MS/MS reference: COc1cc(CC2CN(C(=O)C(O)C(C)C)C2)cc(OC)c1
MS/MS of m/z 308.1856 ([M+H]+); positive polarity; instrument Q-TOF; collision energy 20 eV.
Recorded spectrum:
```text
176.084 (2) <C11H12O2+>
189.092 (33) <C12H13O2+>
191.108 (100) <C12H15O2+>
208.134 (50) <C12H18NO2+>
234.114 (15) <C13H16NO3+>
290.176 (3) <C17H24NO3+>
308.186 (22) <C17H26NO4+>
```
